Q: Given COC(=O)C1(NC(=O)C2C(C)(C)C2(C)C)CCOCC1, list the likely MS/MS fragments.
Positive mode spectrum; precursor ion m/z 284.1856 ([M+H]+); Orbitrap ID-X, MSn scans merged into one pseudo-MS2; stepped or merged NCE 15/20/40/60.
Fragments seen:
s [>30%]: 125.096 [C8H13O+] | m [5-30%]: 55.054 [C4H7+],57.070 [C4H9+],97.101 [C7H13+],69.070 [C5H9+],41.039 [C3H5+] | w [<5%]: 83.085 [C6H11+],284.186 [C15H26NO4+],67.054 [C5H7+]
